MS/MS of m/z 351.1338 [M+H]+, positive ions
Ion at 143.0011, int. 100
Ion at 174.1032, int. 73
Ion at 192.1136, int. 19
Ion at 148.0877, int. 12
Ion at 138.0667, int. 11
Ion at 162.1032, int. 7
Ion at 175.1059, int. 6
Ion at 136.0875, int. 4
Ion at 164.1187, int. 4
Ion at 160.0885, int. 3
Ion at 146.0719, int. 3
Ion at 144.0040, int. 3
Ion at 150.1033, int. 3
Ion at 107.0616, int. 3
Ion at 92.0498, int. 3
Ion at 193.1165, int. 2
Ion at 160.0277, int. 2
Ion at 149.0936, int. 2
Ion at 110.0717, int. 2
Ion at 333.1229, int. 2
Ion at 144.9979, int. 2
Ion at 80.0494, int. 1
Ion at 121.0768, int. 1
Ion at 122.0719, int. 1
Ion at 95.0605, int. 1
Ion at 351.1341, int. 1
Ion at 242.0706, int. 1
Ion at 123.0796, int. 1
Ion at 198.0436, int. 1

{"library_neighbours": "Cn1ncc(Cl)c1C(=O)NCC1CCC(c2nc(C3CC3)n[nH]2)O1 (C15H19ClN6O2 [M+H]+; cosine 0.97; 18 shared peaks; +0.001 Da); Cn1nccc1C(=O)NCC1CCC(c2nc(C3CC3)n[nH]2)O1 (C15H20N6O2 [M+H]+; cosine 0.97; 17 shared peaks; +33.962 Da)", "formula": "C15H19ClN6O2", "precursor_ion": "C15H20ClN6O2+", "smiles": "Cn1cc(Cl)c(C(=O)NCC2CCC(c3nc(C4CC4)n[nH]3)O2)n1", "instrument": "Bruker timsTOF Pro 2", "collision_energy": "40 eV", "ccs": "179.8"}
